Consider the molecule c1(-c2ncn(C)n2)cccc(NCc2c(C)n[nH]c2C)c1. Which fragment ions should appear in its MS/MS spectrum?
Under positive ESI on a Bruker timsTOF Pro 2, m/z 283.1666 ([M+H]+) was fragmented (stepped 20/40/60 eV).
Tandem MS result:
# high, over 30%
109.0765 [C6H9N2+] 175.0982 [C9H11N4+]
# mid, 5 to 30%
97.0765 [C5H9N2+] 119.0607 134.0716 187.0982 [C10H11N4+] 283.1670 [C15H19N6+]
# low, up to 5%
68.0502 82.0656 92.0499 [C6H6N+] 107.0610 [C6H7N2+] 118.0529 131.0606 132.0682
Ion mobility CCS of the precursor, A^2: 163.3
